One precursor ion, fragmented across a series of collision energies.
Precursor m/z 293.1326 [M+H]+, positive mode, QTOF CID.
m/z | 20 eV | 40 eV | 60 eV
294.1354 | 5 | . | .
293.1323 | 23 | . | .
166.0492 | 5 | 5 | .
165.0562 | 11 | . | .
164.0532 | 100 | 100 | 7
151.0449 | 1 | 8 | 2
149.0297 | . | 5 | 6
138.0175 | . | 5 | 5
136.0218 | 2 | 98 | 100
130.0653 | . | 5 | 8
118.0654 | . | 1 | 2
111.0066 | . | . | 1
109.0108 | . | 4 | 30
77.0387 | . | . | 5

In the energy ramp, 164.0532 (C9H10NS+) starts as the base peak and 136.0218 (C7H6NS+) ends as it.
1. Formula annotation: C15H20N2O2S
2. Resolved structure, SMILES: c1cccc2c1SCCN2CC(=O)N1CCOC(C)C1
